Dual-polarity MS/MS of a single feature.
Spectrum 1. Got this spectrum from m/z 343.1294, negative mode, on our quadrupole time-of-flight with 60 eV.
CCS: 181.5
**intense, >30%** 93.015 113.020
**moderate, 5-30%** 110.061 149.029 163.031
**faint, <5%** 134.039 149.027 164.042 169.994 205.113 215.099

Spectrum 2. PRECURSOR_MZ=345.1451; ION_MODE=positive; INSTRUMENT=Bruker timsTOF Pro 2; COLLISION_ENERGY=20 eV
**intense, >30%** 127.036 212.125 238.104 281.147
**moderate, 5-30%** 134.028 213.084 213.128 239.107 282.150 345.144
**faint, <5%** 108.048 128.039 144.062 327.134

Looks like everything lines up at 344.1367 from 343.1294 as [M-H]-, 344.1378 from 345.1451 as [M+H]+ neutral.
Assigned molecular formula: C16H22F2N2O2S. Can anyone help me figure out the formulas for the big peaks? from the [M-H]- precursor, 163.031 C8H4FN2O-, 113.020 C6H3F2-, 110.061 C6H8NO-, 93.015 C6H2F-. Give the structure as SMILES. CS(=O)CCNC(=O)N(Cc1cc(F)ccc1F)C1CCCC1. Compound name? 1-cyclopentyl-1-[(2,5-difluorophenyl)methyl]-3-(2-methanesulfinylethyl)urea.
